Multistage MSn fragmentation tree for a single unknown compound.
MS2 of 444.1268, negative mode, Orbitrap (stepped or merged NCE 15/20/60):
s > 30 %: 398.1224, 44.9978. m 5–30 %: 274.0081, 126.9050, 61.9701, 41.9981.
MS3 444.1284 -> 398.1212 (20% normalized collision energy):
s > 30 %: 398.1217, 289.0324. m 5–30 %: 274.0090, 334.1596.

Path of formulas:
C18H26N3O6S2- -(CH2O2)-> C17H24N3O4S2-
Question: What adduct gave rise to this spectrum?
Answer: [M+HCOO]-
Question: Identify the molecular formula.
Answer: C17H25N3O4S2
Question: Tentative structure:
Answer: O=S1(=NC(=O)c2ccc(S(=O)(=O)NCC)cc2)CCCC2(CCCN2)C1
